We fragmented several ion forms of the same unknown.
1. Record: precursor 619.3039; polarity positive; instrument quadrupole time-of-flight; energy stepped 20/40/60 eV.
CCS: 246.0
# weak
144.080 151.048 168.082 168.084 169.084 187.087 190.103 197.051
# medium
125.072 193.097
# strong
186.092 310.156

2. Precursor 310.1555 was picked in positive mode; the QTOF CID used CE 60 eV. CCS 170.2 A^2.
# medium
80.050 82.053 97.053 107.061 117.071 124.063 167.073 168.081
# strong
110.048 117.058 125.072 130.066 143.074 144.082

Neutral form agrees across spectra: 309.1483 from 619.3039 as [2M+H]+; 309.1482 from 310.1555 as [M+H]+.
{"formula": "C18H19N3O2", "fragments": "from the [M+H]+ precursor, 144.082 C10H10N+; 143.074 C10H9N+; 130.066 C9H8N+; 125.072 C6H9N2O+; 110.048 C5H6N2O+", "smiles": "c1cc(NC(=O)CCCc2c[nH]c3ccccc23)cn(C)c1=O", "name": "4-(1H-indol-3-yl)-N-(1-methyl-6-oxo-1,6-dihydropyridin-3-yl)butanamide"}
